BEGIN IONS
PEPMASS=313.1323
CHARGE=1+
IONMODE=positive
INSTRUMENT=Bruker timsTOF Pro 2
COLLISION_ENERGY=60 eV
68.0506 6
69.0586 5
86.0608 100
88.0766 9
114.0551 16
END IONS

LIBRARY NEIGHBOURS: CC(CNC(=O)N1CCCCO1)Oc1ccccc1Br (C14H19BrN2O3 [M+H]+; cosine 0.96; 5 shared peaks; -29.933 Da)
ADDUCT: [M+H]+
NEUTRAL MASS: 312.1241
CANDIDATE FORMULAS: C13H20N4O3S (-1.9 ppm), C15H21ClN2O3 (+3.1 ppm), C13H18ClFN6 (-4.9 ppm); 43 CHNOPSFCl formulas within 10 ppm
FORMULA: C15H21ClN2O3
GROUPS: urea, benzene ring, aryl chloride
SMILES: CCC(CNC(=O)N1CCCCO1)Oc1ccccc1Cl
